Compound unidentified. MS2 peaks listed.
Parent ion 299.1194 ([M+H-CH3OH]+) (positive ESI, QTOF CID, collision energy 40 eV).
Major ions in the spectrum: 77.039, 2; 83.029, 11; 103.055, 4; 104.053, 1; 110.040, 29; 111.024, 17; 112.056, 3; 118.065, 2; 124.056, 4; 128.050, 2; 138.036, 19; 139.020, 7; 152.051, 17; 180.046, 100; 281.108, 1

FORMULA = C18H19FN2O3
SMILES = c1(NC(=O)c2cc(NC(C)=O)ccc2F)cccc(C(C)OC)c1
